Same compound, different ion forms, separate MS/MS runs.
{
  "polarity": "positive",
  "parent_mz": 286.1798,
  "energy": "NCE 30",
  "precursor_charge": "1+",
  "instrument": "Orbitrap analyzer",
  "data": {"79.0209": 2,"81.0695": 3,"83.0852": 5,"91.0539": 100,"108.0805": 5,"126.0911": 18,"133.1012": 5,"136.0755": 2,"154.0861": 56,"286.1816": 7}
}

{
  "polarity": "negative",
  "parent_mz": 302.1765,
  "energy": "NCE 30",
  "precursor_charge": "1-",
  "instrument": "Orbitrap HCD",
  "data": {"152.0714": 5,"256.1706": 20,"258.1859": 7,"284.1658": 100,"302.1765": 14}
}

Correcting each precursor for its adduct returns 303.1831 from 286.1798 as [M+H-H2O]+, 303.1838 from 302.1765 as [M-H]-.
Q: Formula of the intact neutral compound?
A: C18H25NO3
Q: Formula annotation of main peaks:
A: from the [M-H]- precursor, 284.1658 C18H22NO2-; 258.1859 C17H24NO-; 256.1706 C17H22NO-; 152.0714 C8H10NO2-
Q: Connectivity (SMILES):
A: c1(CCC(C)NC(=O)C2CCCCC2C(=O)O)ccccc1
